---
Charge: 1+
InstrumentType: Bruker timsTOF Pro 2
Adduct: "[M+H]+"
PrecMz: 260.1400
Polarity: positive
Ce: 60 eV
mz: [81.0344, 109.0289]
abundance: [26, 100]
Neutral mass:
259.1321
State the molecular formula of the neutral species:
C14H17N3O2
Composition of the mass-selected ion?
C14H18N3O2+
Which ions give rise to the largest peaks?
109.0289 C6H5O2+; 81.0344 C5H5O+
In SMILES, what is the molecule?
Cc1cc(C(=O)N2CCC(n3cccn3)CC2)co1
